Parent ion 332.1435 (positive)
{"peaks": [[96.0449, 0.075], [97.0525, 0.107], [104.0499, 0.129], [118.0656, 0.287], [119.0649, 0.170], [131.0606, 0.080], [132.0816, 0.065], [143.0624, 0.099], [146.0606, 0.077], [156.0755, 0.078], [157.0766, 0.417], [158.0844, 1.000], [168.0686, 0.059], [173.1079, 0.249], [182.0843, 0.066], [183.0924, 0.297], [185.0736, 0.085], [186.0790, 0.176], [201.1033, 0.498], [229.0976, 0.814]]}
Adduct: [M+H]+
Neutral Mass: 331.1354
Formula: C17H21N3O2S
Rdbe: 9
Groups: amide, aniline nitrogen, thioether, benzene ring
Smiles: Cc1cc(CNc2cccc(C(=O)N3CCSCC3)c2C)no1
Instrument: Bruker timsTOF Pro 2
Collision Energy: 40 eV
Ccs: 179.2
